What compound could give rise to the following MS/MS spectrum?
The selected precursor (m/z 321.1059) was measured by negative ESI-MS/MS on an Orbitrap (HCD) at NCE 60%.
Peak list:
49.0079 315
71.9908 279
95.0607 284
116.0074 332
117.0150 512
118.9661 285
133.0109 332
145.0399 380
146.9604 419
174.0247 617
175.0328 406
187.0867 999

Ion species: [M-H]-
Neutral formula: C19H18N2OS
Structure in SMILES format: CCC(C(=O)Nc1nc(-c2ccccc2)cs1)c1ccccc1
